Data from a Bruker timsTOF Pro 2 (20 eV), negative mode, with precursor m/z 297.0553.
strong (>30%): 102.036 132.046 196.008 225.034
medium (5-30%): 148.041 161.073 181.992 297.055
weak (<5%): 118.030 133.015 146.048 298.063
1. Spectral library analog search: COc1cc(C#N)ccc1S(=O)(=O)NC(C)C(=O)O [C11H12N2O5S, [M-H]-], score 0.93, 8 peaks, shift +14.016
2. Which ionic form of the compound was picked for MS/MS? [M-H]-
3. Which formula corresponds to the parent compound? C12H14N2O5S
4. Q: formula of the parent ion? C12H13N2O5S-
5. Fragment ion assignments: 225.034 C9H9N2O3S-, 196.008 C8H6NO3S-, 181.992 C7H4NO3S-, 132.046 C8H6NO-, 102.036 C7H4N-
6. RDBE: 7
7. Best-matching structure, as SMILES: COc1cc(C#N)ccc1S(=O)(=O)N(C)C(C)C(=O)O
